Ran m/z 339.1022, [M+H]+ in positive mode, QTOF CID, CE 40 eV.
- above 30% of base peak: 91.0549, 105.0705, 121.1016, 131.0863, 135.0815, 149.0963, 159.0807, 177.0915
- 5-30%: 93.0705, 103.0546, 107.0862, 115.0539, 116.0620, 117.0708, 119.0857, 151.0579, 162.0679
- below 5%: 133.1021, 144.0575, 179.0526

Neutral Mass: 338.0936
Precursor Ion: C15H19N2O5S+
Fragments: 177.0915 C11H13O2+; 159.0807 C11H11O+; 149.0963 C10H13O+; 135.0815 C9H11O+; 131.0863 C10H11+; 121.1016 C9H13+; 116.0620 C9H8+; 91.0549 C7H7+
Diagnostic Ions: 91.0549 = benzyl/tropylium
Formula: C15H18N2O5S
Rdbe: 8
Groups: carboxylic acid; aniline nitrogen; sulfonamide; benzene ring
Smiles: Cc1cc(C)c(S(=O)(=O)Nc2cnoc2C)c(C)c1CC(=O)O
